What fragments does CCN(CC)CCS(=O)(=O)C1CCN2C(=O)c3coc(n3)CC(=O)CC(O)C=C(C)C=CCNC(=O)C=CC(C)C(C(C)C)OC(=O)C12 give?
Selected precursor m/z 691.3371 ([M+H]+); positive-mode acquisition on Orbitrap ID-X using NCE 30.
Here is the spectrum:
• 109.1008	6
• 133.0647	8
• 137.0957	5
• 150.0912	5
• 166.0896	100 C6H16NO2S+
• 311.1399	7
• 337.1196	15
• 355.1298	17
